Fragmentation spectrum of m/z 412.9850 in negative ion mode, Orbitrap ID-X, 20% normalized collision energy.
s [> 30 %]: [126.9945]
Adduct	[M-H]-
Formula	C16H15ClN2O3S3
Precursor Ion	C16H14ClN2O3S3-
Rdbe	10
Smiles	CSc1nc2ccc(S(=O)(=O)NCCOc3ccc(Cl)cc3)cc2s1
